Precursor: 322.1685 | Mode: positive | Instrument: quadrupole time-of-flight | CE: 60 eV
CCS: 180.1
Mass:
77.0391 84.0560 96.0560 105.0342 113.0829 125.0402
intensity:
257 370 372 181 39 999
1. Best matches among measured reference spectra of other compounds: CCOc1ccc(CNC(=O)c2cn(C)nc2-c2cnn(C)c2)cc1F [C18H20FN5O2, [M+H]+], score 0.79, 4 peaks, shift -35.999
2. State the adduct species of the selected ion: [M+H]+
3. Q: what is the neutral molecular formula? C15H20FN5O2
4. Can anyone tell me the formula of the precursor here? C15H21FN5O2+
5. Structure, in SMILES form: CC(C)Oc1ccc(CNC(=O)NCc2ncnn2C)cc1F
